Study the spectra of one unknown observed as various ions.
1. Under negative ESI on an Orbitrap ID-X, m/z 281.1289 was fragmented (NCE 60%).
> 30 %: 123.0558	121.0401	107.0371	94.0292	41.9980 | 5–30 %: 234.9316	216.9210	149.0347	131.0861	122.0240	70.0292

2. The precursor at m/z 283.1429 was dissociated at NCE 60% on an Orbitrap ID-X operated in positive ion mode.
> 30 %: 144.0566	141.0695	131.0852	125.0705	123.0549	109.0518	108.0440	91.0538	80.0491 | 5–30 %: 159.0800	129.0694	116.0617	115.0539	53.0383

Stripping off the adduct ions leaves 282.1362 from 281.1289 as [M-H]-; 282.1356 from 283.1429 as [M+H]+.
Q: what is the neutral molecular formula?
C17H18N2O2
Which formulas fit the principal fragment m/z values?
from the [M-H]- precursor, 123.0558 C6H7N2O-; 121.0401 C6H5N2O-; 107.0371 C6H5NO-; 94.0292 C5H4NO-; 41.9980 CNO-
Inferred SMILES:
CC1(c2ccccc2)CC1C(=O)NCc1cncc(O)c1
